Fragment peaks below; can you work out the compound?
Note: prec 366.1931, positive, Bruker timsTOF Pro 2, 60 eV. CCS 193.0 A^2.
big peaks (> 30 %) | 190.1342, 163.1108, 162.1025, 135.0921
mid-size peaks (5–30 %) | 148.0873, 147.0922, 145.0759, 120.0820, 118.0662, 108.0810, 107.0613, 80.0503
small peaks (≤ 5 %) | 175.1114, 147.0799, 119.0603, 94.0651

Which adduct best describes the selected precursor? [M+H]+. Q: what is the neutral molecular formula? C20H23N5O2. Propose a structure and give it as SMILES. CCc1ncc2c(n1)CN(C(C)C(=O)N1CC(=O)Nc3ccccc31)CC2. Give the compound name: 4-(2-{2-ethyl-5H,6H,7H,8H-pyrido[3,4-d]pyrimidin-7-yl}propanoyl)-1,2,3,4-tetrahydroquinoxalin-2-one.
